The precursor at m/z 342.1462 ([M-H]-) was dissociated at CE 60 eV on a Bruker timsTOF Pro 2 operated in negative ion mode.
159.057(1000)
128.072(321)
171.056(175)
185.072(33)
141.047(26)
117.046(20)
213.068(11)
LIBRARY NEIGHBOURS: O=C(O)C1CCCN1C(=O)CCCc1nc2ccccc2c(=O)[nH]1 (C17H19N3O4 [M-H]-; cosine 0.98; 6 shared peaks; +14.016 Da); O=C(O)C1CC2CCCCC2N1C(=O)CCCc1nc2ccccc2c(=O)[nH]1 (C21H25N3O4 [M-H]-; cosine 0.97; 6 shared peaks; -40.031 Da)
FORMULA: C18H21N3O4
FRAGMENTS: 171.056 C10H7N2O-; 159.057 C9H7N2O-; 128.072 C6H10NO2-
GROUPS: carboxylic acid, amide, benzene ring, pyrimidine
SMILES: O=C(CCCc1nc2ccccc2c(=O)[nH]1)NC1(C(=O)O)CCCC1
